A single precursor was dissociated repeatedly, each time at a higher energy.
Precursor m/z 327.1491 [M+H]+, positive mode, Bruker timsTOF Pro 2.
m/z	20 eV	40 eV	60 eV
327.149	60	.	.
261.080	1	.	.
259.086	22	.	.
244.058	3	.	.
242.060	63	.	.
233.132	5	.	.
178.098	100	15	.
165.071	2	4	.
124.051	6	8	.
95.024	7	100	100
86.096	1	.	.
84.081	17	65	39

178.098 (C9H12N3O+) rules the low-energy spectrum, and 95.024 (C4H3N2O+) rules the high-energy one.
Propose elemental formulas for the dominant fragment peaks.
259.086 C9H15N4O3S+, 242.060 C9H12N3O3S+, 178.098 C9H12N3O+, 95.024 C4H3N2O+, 84.081 C5H10N+
Top-ranked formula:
C14H22N4O3S
Deduced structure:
O=C(c1cc[nH]n1)N1CCCC(S(=O)(=O)NC2CCCC2)C1
Molecule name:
N-cyclopentyl-1-(1H-pyrazole-3-carbonyl)piperidine-3-sulfonamide
